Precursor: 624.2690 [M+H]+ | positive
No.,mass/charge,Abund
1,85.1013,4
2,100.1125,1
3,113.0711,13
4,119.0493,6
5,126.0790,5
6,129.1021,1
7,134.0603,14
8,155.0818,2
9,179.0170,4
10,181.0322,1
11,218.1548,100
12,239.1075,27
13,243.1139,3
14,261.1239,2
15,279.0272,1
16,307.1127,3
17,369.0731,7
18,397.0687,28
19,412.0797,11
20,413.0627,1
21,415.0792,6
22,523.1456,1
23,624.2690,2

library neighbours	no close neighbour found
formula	C32H41N5O4S2
precursor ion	C32H42N5O4S2+
fragments	243.1139 C14H15N2O2+; 218.1548 C14H20NO+; 179.0170 C9H7O2S+; 134.0603 C8H8NO+; 126.0790 C6H10N2O+; 119.0493 C8H7O+; 113.0711 C5H9N2O+; 85.1013 C6H13+
rdbe	15
smiles	COc1cc(C)c(Sc2cnc(NC(=O)c3ccc(CNC(C)C(C)(C)C)cc3)s2)cc1C(=O)N1CCN(C(C)=O)CC1
instrument	Orbitrap ID-X
collision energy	NCE 30%
